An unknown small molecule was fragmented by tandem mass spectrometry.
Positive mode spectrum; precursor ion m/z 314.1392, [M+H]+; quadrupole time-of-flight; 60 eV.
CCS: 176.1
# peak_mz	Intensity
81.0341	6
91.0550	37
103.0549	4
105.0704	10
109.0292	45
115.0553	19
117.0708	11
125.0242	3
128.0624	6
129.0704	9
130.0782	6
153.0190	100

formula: C18H19NO4
smiles: C1CC1C(CNC(=O)c1oc(C(=O)O)cc1C)c1ccccc1
